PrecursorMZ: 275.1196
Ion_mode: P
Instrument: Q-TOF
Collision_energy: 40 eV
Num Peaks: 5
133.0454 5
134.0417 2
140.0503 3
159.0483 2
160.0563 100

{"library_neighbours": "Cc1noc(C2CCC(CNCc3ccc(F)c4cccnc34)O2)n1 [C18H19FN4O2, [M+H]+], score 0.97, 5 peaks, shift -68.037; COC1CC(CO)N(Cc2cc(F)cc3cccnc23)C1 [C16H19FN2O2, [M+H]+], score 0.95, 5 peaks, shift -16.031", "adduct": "[M+H]+", "neutral_mass": "274.1118", "candidate_formulas": "C10H18F4N2S (-1.3 ppm), C15H15FN2O2 (+2.1 ppm), C13H20FO3P (-4.0 ppm); 24 CHNOPSFCl formulas within 10 ppm", "formula": "C15H15FN2O2", "fragments": "160.0563 C10H7FN+", "smiles": "O=C(O)C1CCN(Cc2cc(F)cc3cccnc23)C1"}
